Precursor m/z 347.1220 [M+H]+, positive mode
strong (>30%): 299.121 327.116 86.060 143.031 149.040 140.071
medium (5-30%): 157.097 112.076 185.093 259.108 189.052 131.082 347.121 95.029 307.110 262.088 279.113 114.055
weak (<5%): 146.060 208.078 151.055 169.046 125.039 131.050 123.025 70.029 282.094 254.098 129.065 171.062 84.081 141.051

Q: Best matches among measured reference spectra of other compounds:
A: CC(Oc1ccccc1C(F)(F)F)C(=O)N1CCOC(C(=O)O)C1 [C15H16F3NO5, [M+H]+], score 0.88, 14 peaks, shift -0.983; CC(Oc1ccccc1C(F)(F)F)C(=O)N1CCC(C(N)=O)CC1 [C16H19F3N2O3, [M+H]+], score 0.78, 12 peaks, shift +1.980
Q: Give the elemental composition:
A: C15H17F3N2O4
Q: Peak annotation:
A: 327.116 C15H17F2N2O4+, 299.121 C14H17F2N2O3+, 149.040 C9H6FO+, 143.031 C7H5F2O+, 86.060 C4H8NO+
Q: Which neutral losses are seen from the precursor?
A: FH (hydrogen fluoride) to 327.116
Q: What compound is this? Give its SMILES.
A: CC(Oc1ccccc1C(F)(F)F)C(=O)N1CCOC(C(N)=O)C1
Q: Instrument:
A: Bruker timsTOF Pro 2
Q: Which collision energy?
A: stepped 20/40/60 eV
Q: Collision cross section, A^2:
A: 168.9
